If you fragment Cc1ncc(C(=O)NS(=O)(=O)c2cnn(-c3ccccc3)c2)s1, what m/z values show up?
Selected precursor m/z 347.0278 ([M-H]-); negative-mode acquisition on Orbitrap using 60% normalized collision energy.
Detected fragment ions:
(41.998, 19) CNO-,(56.980, 100),(77.965, 6) NO2S-,(98.006, 30) C4H4NS-,(117.045, 4),(143.061, 6)
